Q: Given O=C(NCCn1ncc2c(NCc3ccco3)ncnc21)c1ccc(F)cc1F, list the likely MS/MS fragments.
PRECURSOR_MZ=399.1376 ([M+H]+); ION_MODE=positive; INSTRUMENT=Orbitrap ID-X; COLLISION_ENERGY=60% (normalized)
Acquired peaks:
184.0567, 5 "C9H8F2NO+"
148.0615, 4 "C6H6N5+"
141.0144, 12 "C7H3F2O+"
81.0331, 100 "C5H5O+"
53.0384, 15 "C4H5+"
